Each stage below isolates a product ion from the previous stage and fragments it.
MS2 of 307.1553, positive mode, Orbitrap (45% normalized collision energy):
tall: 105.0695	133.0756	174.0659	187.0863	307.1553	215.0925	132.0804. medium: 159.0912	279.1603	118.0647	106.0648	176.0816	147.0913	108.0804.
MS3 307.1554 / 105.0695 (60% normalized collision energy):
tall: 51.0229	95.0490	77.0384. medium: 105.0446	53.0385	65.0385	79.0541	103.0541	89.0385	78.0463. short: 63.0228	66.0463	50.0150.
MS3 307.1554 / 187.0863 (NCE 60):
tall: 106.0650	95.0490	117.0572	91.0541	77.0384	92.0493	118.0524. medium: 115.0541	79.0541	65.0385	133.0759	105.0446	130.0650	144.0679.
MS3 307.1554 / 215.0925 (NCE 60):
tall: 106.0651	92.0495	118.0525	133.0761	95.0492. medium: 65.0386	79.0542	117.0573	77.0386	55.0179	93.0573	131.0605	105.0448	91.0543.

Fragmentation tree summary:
C18H19N4O+, minus C10H10N4O gives C8H9+
C18H19N4O+, minus C7H8 gives C11H11N4O+
- Precursor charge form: [M+H]+
- Proposed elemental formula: C18H18N4O
- Translate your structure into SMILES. n1c(N(C)c2ccccc2)[nH]nc(Cc2ccc(C)cc2)c1=O
